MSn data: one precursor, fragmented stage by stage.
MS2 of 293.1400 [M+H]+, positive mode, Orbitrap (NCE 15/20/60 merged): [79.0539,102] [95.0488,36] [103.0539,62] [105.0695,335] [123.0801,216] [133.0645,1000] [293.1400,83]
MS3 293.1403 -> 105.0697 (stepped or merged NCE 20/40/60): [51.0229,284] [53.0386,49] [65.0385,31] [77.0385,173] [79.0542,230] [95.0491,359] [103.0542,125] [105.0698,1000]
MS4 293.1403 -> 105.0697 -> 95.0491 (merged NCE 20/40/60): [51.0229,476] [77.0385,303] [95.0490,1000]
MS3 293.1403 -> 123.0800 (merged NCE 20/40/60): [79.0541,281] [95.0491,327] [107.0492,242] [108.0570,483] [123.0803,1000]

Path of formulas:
C17H17N4O+ -(C9H8N4O)-> C8H9+
FORMULA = C17H16N4O
SMILES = Cc1cc(C)cc(C(=O)Nc2ccccc2-c2ncn[nH]2)c1
